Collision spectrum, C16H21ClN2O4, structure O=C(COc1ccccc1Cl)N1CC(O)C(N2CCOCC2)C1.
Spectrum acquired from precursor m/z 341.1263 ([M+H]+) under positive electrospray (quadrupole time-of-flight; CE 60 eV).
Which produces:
75.024   7 C6H3+
77.040   44 C6H5+
80.051   20 C5H6N+
81.058   13 C5H7N+
82.066   16 C5H8N+
86.061   16 C4H8NO+
88.076   11 C4H10NO+
94.066   7 C6H8N+
98.061   46 C5H8NO+
100.077   69 C5H10NO+
110.061   33 C6H8NO+
111.000   100 C6H4Cl+
112.077   45 C6H10NO+
113.016   56 C6H6Cl+
127.087   10 C6H11N2O+
128.095   7 C6H12N2O+
139.006   16
140.071   20 C7H10NO2+
141.011   37 C7H6ClO+
153.103   14 C8H13N2O+
Collision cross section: 170.6
